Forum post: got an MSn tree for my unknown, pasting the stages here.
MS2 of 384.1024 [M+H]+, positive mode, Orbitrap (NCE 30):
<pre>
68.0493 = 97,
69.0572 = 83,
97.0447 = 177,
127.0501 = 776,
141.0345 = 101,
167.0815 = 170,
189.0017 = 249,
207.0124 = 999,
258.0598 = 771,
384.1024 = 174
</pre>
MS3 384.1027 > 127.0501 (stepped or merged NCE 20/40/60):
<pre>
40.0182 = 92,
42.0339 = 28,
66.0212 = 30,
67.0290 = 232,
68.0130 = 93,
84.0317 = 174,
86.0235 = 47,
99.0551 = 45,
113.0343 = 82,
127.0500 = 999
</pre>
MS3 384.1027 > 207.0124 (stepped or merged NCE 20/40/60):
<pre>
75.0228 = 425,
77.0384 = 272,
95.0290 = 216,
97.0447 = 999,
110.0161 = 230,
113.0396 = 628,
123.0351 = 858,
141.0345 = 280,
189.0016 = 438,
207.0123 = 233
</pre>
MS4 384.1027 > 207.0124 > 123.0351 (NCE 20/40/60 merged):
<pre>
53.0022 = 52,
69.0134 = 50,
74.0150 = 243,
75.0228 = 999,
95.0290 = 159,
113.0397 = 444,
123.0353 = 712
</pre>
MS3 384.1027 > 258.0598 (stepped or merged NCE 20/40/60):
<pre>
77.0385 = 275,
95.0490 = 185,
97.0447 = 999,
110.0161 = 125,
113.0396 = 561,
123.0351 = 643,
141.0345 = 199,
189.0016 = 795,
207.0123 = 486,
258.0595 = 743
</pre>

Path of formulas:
C16H19FN3O5S+ -(C11H12FNO3S)-> C5H7N2O2+
C16H19FN3O5S+ -(C5H6N2O2)-> C11H13FNO3S+
Formula: C16H18FN3O5S
Smiles: COc1cncc(OC2CCN(S(=O)(=O)c3cc(F)ccc3OC)C2)n1
